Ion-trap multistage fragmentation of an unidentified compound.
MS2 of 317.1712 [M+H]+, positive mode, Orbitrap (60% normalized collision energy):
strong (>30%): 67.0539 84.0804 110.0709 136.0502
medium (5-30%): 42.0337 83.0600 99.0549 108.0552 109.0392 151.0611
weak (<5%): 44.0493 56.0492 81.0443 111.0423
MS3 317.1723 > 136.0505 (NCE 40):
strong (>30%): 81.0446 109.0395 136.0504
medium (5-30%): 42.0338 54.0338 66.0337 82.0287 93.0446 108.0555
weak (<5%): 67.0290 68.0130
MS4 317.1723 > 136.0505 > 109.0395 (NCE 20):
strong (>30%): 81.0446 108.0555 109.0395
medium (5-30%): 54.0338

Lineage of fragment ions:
C15H21N6O2+ -(C9H15N3O)-> C6H6N3O+ -(CHN)-> C5H5N2O+
formula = C15H20N6O2
name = rac-3-[(1R,2S)-2-[(1-methyl-1H-pyrazol-4-yl)oxy]cyclopentyl]-1-(2-methylpyrimidin-5-yl)urea
smiles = Cc1ncc(NC(=O)NC2CCCC2Oc2cnn(C)c2)cn1
